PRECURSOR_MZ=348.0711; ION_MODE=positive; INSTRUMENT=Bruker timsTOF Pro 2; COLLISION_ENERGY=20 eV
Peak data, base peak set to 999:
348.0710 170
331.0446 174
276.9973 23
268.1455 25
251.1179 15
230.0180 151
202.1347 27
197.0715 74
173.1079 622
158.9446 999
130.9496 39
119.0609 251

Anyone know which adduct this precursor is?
[M+H]+
Which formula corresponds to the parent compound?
C16H18BrN3O
Annotate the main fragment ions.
331.0446 C16H16BrN2O+, 230.0180 C9H13BrNO+, 173.1079 C11H13N2+, 158.9446 C5H4BrO+, 130.9496 C4H4Br+, 119.0609 C7H7N2+
Precursor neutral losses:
H3N (ammonia) to 331.0446
Functional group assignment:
secondary amine; benzene ring; furan; imidazole; aryl bromide
Molecular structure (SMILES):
CC(C)C(NCc1ccc(Br)o1)c1nc2ccccc2[nH]1
